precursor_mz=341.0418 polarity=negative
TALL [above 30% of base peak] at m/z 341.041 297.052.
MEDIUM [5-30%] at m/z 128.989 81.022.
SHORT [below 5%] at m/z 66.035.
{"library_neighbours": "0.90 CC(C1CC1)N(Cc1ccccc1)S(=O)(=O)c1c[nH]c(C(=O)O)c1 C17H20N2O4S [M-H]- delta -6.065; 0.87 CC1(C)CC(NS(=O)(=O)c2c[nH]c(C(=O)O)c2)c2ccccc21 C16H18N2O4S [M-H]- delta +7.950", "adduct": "[M-H]-", "formula": "C14H12F2N2O4S", "precursor_ion": "C14H11F2N2O4S-", "fragments": "297.052 C13H11F2N2O2S-; 128.989 C4H3NO2S-; 81.022 C4H3NO-", "smiles": "O=C(O)c1cc(S(=O)(=O)N2Cc3ccccc3C(F)(F)C2)c[nH]1", "instrument": "Bruker timsTOF Pro 2", "collision_energy": "20/40/60 eV combined", "ccs": "253.2"}
